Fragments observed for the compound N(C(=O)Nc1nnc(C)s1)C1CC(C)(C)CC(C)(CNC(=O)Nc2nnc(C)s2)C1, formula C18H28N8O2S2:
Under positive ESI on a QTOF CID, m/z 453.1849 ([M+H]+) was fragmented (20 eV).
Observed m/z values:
312.186 ... 100; 197.166 ... 20; 116.028 ... 17; 171.187 ... 14; 314.184 ... 7; 338.165 ... 7; 453.187 ... 3; 295.158 ... 2; 141.114 ... 2
CCS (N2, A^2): 206.8
